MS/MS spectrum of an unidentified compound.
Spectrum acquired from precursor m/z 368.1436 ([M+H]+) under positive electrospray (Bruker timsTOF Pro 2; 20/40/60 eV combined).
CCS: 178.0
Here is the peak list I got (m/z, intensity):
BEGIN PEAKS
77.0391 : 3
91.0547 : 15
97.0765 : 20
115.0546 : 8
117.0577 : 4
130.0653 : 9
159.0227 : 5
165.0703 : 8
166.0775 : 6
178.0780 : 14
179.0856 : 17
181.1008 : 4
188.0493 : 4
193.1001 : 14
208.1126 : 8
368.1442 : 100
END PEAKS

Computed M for [M+H]+: 368.1436 - 1.0073 = 367.1363
The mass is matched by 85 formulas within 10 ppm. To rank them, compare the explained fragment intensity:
C17H22FN3O3S -0.7 ppm, 100%
C15H16F3N7O -1.4 ppm, 100%
C18H15F2N7 +1.7 ppm, 100%
C20H21N3O2S +2.4 ppm, 100%
Fragment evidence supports C20H21N3O2S and C18H15F2N7 equally; accepted formula C20H21N3O2S at +2.4 ppm with RDBE 12.
Interpreting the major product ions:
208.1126 C15H14N+, loss of C5H8N2O2S
179.0856 C14H11+, loss of C6H11N3O2S
178.0780 C14H10+, loss of C6H12N3O2S
130.0653 C9H8N+, loss of C11H14N2O2S
115.0546 C9H7+, loss of C11H15N3O2S
97.0765 C5H9N2+, loss of C15H13NO2S
91.0547 C7H7+, loss of C13H15N3O2S; benzyl/tropylium
Bond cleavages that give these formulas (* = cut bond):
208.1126 *N1Cc2ccccc2C(c2ccccc2)C1
130.0653 *C1CN(*)Cc2ccccc21
97.0765 *c1c(C)cnn1C
The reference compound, c12ccccc1CN(S(=O)(=O)c1c(C)cnn1C)CC2c1ccccc1, has the formula C20H21N3O2S.
